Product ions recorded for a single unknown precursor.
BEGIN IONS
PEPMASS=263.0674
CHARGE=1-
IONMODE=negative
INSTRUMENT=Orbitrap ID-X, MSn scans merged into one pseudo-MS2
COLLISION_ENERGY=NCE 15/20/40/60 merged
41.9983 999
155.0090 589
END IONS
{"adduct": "[M-H]-", "neutral_mass": "264.0746", "diagnostic_ions": "41.9983 = cyanate", "formula": "C12H12N2O5", "groups": "carboxylic acid, imide, urea, carbamate, benzene ring", "smiles": "O=C(O)C1CNC(=O)N1C(=O)OCc1ccccc1"}
